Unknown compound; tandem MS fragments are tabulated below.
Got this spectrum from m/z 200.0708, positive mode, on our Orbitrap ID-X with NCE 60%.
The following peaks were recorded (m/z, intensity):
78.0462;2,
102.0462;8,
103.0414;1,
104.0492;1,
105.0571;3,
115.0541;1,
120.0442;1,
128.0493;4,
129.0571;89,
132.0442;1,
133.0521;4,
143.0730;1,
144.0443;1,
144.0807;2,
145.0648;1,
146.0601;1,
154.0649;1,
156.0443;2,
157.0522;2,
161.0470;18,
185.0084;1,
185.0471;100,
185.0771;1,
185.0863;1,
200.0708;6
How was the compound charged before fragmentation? [M+H]+. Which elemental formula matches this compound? C12H9NO2. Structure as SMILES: COc1c2ccccc2nc2occc12. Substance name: Dictamnine. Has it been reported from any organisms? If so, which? Dictamnus dasycarpus, Ruta graveolens, Dictamnus albus, Zanthoxylum simulans and 55 more.
